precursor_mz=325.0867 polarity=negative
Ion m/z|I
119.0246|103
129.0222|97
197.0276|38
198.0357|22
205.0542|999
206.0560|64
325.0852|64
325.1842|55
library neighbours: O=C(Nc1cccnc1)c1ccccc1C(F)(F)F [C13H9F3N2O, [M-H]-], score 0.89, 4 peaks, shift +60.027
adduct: [M-H]-
candidate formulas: C14H18N2O5S (+1.0 ppm), C17H15ClN4O (+1.6 ppm), C16H16F2O5 (-8.0 ppm); 77 CHNOPSFCl formulas within 10 ppm
formula: C17H15ClN4O
fragments: 205.0542 C11H10ClN2-; 129.0222 C5H6ClN2-; 119.0246 C6H3N2O-
smiles: Cc1nn(-c2ccc(C(=O)Nc3ccccn3)cc2)c(C)c1Cl
instrument: Bruker timsTOF Pro 2
collision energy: 40 eV
ccs: 186.3
